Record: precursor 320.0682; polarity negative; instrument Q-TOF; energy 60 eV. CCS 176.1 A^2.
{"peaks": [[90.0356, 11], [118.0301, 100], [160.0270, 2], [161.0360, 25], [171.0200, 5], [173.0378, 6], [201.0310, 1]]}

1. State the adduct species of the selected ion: [M-H]-
2. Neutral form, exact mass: 321.0750
3. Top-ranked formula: C17H11N3O4
4. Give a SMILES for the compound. N#Cc1ccc(OCC(=O)Nc2cccc3c2C(=O)NC3=O)cc1
